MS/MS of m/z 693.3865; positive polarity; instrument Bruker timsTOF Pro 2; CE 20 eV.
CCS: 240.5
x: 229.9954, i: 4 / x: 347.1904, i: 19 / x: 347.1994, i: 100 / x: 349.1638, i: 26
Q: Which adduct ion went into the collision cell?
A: [2M+H]+
Q: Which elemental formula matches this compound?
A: C19H26N2O4
